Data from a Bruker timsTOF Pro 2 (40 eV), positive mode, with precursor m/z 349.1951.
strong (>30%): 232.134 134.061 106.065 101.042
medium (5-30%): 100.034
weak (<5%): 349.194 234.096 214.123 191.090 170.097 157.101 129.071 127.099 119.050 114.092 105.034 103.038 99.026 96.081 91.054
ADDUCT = [M+H]+
PRECURSOR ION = C19H29N2O2S+
FORMULA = C19H28N2O2S
SMILES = O=C(NC1CCCSC1)c1ccc(CN2CCC(CO)CC2)cc1
